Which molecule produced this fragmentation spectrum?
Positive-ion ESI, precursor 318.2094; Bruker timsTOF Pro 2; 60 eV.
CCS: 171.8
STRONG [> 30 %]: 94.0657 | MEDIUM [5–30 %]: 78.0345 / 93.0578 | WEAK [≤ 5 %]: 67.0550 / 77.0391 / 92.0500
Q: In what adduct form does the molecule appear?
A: [M+H]+
Q: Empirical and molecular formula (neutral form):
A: C17H24FN5
Q: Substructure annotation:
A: tertiary amine, pyrrolidine, pyrimidine
Q: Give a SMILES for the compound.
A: CN(Cc1ccn(C)c1)CC1CC(F)CN1Cc1cncnc1
